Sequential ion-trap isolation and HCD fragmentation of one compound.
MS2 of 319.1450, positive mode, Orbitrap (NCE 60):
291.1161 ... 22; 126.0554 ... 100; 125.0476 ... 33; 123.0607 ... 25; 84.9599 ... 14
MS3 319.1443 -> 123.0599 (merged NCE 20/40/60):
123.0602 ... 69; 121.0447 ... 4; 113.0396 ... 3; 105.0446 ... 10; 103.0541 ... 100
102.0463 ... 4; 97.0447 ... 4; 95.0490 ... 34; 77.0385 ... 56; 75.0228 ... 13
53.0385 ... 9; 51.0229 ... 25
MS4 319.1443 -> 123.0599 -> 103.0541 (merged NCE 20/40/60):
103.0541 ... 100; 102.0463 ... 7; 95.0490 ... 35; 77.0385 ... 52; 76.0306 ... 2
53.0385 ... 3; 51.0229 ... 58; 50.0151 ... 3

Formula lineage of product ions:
C17H20FN2O3+ -(C9H12N2O3)-> C8H8F+ -(FH)-> C8H7+
{"adduct": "[M+H]+", "formula": "C17H19FN2O3", "smiles": "CCOc1cn(C)c(C(=O)NCCc2ccc(F)cc2)cc1=O"}
